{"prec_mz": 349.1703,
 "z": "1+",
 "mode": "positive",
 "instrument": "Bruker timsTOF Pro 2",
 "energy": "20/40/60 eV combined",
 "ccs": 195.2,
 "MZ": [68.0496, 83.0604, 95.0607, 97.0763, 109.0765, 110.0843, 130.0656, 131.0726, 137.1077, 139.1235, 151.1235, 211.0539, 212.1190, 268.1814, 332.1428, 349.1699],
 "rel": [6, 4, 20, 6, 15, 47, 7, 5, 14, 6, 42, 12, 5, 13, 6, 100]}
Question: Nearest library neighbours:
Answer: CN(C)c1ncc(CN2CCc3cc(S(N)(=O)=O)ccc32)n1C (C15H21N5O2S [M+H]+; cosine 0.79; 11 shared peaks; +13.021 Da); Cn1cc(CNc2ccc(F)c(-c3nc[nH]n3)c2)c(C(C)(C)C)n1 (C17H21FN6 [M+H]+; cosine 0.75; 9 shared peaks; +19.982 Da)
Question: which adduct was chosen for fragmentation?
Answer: [M+H]+
Question: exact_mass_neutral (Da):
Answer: 348.1620
Question: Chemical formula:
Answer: C17H24N4O2S
Question: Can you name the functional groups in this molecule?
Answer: aniline nitrogen; sulfonamide; benzene ring; pyrazole
Question: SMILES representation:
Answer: Cn1cc(CN2CCc3cc(S(N)(=O)=O)ccc32)c(C(C)(C)C)n1
